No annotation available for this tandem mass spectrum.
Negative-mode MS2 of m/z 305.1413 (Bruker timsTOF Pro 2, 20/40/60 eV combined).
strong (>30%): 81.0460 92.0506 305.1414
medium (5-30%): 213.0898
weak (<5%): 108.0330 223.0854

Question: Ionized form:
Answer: [M-H]-
Question: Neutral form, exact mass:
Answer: 306.1481
Question: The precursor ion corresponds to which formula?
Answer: C18H17N4O-
Question: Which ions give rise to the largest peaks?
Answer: 213.0898 C12H11N3O-; 108.0330 C5H4N2O-; 92.0506 C6H6N-; 81.0460 C4H5N2-
Question: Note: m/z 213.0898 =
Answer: C12H11N3O-
Question: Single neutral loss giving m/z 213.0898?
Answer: C6H6N
Question: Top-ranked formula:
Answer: C18H18N4O
Question: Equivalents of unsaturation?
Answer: 12
Question: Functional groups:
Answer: amide, aniline nitrogen, benzene ring, pyrazole
Question: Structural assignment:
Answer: O=C(Nc1ccc(CNc2ccccc2)cc1)c1cn[nH]c1C
